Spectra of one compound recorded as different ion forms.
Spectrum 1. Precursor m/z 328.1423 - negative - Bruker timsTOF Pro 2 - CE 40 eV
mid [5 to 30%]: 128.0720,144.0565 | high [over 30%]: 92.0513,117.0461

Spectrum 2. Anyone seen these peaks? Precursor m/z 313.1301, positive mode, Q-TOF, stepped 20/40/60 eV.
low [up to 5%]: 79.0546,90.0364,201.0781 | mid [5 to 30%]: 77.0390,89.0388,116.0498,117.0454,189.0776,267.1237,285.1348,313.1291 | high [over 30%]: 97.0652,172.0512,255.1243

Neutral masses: 329.1496 from 328.1423 as [M-H]-, 329.1494 from 313.1301 as [M+H-NH3]+.
1. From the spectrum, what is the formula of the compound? C16H19N5O3
2. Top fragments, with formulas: from the [M+H-NH3]+ precursor, 285.1348 C15H17N4O2+; 255.1243 C14H15N4O+; 189.0776 C9H9N4O+; 172.0512 C9H6N3O+; 97.0652 C6H9O+
3. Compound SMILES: NC(=O)C1(CNC(=O)c2cnn(-c3ccccc3)n2)CCOCC1
